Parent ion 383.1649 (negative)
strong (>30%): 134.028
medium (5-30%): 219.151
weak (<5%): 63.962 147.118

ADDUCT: [M+HCOO]-
FORMULA: C17H26N2O3S
RDBE: 6
GROUPS: sulfone, urea, benzene ring
SMILES: CC(C)(C)c1ccc(CCNC(=O)N2CCS(=O)(=O)CC2)cc1
NAME: N-[2-(4-tert-butylphenyl)ethyl]-1,1-dioxo-1lambda6-thiomorpholine-4-carboxamide
INSTRUMENT: Bruker timsTOF Pro 2
COLLISION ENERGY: 40 eV
CCS: 189.4
